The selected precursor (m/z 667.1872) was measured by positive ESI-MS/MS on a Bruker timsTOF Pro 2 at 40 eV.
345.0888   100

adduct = [2M+Na]+
formula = C15H18N2O4S
